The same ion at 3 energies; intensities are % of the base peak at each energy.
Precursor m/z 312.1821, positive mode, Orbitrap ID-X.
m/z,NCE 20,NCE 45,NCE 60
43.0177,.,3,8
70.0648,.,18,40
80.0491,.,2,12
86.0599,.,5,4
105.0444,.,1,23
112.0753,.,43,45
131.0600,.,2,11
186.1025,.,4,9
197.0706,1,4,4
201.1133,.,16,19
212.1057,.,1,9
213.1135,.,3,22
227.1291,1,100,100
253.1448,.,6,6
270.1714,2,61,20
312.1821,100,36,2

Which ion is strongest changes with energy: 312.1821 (C17H22N5O+) at the low end, 227.1291 (C13H15N4+) at the high end.
Precursor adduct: [M+H]+. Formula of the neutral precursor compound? C17H21N5O. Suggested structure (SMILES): CCc1cc(N2CCN(C(C)=O)CC2)nc(-c2ccncc2)n1.
